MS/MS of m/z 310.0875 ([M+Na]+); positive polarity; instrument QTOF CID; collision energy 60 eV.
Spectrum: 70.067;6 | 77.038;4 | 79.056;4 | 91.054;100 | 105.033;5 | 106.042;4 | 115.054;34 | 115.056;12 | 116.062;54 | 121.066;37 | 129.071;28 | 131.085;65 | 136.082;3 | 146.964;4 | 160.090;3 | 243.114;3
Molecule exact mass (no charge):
287.0980
Formula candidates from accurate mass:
C16H17NO2S (+1.0 ppm), C10H22ClNO4S (+8.6 ppm), C8H14ClN9O (-9.4 ppm); 32 CHNOPSFCl formulas within 10 ppm
Anyone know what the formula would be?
C16H17NO2S
MS2 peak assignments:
131.085 C10H11+, 116.062 C9H8+, 115.054 C9H7+, 91.054 C7H7+, 79.056 C6H7+, 77.038 C6H5+
Diagnostic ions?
91.054 = benzyl/tropylium; 77.038 = phenyl
Please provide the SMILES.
Cc1ccc2c(c1)CCC2NS(=O)(=O)c1ccccc1
